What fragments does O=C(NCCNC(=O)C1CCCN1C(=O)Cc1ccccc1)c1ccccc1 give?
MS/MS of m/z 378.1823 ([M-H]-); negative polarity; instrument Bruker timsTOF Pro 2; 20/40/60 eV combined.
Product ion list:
strong (>30%): 260.1406 [C14H18N3O2-]
medium (5-30%): 113.0723 [C5H9N2O-] 120.0454 [C7H6NO-] 378.1831 [C22H24N3O3-] 163.0878 [C9H11N2O-]
